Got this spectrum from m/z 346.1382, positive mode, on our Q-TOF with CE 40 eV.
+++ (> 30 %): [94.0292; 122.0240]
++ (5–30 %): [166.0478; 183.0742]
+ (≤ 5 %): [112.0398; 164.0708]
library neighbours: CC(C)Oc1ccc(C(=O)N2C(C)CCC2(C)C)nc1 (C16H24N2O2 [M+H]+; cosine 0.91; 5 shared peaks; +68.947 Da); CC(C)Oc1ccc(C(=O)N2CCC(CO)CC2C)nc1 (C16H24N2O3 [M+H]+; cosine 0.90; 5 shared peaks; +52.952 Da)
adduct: [M+H]+
candidate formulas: C12H28ClN3O2S2 (-0.6 ppm), C15H18F3N3O3 (+2.6 ppm), C23H17F2N (-5.7 ppm), C8H24ClN9S2 (+7.1 ppm), C14H20FN3O6 (-7.8 ppm); 67 CHNOPSFCl formulas within 10 ppm
formula: C15H18F3N3O3
fragments: 183.0742 C6H10F3N2O+; 166.0478 C6H7F3NO+; 164.0708 C9H10NO2+; 122.0240 C6H4NO2+; 112.0398 C5H6NO2+; 94.0292 C5H4NO+
smiles: CC(C)Oc1ccc(C(=O)N2CC(C(N)=O)C(C(F)(F)F)C2)nc1
name: (3S,4S)-1-[5-(propan-2-yloxy)pyridine-2-carbonyl]-4-(trifluoromethyl)pyrrolidine-3-carboxamide
